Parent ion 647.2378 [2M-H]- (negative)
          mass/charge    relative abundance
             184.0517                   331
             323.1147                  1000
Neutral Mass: 324.1222
Formula: C17H16N4O3
Precursor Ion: C34H31N8O6-
Name: 1-ethyl-4-[3-(3-hydroxyquinolin-5-yl)-1,2,4-oxadiazol-5-yl]pyrrolidin-2-one
Smiles: CCN1CC(c2nc(-c3cccc4ncc(O)cc34)no2)CC1=O
Instrument: Bruker timsTOF Pro 2
Collision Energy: 20 eV
Ccs: 239.3
